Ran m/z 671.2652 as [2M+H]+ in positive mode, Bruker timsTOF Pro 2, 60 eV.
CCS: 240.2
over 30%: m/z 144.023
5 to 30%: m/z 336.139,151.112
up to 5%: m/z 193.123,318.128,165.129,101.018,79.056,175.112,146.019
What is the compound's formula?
C16H21N3O3S
Looking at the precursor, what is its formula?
C32H43N6O6S2+
Note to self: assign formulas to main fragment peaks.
151.112 C10H15O+; 144.023 C4H6N3OS+
Rings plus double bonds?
8
Best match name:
2-[2-(3-hydroxyadamantan-1-yl)acetamido]-1,3-thiazole-5-carboxamide
Elucidated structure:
NC(=O)c1cnc(NC(=O)CC23CC4CC(CC(O)(C4)C2)C3)s1
